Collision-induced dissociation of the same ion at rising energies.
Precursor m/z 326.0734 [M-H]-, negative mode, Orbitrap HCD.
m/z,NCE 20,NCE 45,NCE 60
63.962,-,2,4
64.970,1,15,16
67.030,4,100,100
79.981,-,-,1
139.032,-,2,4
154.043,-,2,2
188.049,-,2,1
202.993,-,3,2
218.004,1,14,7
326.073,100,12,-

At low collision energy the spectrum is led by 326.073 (C14H17ClN3O2S-); at high energy, 67.030 (C3H3N2-) takes over.
{"formula": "C14H18ClN3O2S", "smiles": "c1cncn1CCCNS(=O)(=O)c1cc(C)c(Cl)cc1C"}
